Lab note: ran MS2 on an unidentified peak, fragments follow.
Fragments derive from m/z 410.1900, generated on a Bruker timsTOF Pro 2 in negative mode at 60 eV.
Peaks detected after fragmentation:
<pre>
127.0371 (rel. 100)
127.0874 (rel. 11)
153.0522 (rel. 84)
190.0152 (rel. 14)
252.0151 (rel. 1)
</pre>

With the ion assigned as [M+HCOO]-, the free molecule has mass 410.1900 - 44.9982 = 365.1918.
43 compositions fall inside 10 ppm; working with C19H25F2N3O2 (+0.9 ppm; RDBE 8).
Consistent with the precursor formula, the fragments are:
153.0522 C9H7F2-, loss of C11H19N3O4
127.0874 C6H11N2O-, loss of C14H15F2NO3
127.0371 C7H5F2-, loss of C13H21N3O4
Annotation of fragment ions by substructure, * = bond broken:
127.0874 *NCC1(C)CCC(=O)N1
127.0371 *Cc1cc(F)cc(F)c1
Compound: CC1(CNC(=O)N2CCC(Cc3cc(F)cc(F)c3)CC2)CCC(=O)N1; Formula: C19H25F2N3O2
